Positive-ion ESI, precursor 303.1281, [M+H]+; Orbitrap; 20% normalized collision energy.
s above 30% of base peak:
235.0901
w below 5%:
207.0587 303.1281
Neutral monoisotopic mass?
302.1201
What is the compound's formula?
C15H18N4OS
Precursor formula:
C15H19N4OS+
Proposed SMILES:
CCOc1cccc2sc(NCCCn3ccnc3)nc12
Best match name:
N-(3-(1H-imidazol-1-yl)propyl)-4-ethoxybenzo[d]thiazol-2-amine
